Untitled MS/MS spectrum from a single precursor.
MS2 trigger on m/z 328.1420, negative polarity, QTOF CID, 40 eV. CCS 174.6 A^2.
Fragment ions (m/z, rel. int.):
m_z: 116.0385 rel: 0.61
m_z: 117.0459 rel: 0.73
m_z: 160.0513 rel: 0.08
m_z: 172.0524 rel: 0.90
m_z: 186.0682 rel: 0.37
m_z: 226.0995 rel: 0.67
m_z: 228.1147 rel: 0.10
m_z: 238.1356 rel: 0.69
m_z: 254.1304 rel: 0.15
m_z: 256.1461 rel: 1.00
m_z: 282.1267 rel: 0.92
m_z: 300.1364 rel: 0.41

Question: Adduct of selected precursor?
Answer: [M-H]-
Question: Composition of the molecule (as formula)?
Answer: C16H19N5O3
Question: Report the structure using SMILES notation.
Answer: O=C(O)CCC1CCCCN1C(=O)c1cccc(-n2cnnn2)c1
Question: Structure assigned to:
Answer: 3-{1-[3-(1H-1,2,3,4-tetrazol-1-yl)benzoyl]piperidin-2-yl}propanoic acid
